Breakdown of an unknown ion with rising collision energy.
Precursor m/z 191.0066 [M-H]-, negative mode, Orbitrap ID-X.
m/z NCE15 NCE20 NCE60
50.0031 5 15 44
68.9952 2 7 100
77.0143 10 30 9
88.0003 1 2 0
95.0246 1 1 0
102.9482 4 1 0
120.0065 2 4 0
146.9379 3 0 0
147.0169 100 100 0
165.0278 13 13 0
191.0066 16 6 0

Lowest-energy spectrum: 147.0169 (C5H2F3N2-) on top. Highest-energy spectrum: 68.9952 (CF3-) on top.
Fragment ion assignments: 147.0169 C5H2F3N2-, 77.0143 C4HN2-, 68.9952 CF3-
Which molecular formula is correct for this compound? C6H3F3N2O2
Compound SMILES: O=C(O)c1nccc(C(F)(F)F)n1
